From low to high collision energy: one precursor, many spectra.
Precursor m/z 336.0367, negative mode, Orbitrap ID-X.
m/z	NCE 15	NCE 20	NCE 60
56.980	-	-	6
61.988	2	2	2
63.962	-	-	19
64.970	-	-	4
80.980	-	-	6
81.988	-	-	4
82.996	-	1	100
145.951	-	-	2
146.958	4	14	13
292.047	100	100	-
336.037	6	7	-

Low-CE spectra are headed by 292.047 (C14H14NO2S2-); high-CE spectra are headed by 82.996 (C4H3S-).
adduct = [M-H]-
formula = C15H15NO4S2
smiles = O=C(O)c1cc(S(=O)(=O)N(Cc2ccccc2)C2CC2)cs1
